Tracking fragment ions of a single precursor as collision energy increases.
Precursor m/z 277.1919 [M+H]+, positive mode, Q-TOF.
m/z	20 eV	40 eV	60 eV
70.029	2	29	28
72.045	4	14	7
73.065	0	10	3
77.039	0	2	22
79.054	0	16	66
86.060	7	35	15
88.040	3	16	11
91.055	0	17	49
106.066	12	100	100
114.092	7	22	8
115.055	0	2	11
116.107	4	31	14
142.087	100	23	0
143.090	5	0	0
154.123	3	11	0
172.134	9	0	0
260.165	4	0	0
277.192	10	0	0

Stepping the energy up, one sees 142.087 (C7H12NO2+) lose its lead to 106.066 (C7H8N+).
Formula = C16H24N2O2
Smiles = CC1OCCN(C(=O)C(C)C(N)c2ccccc2)C1C
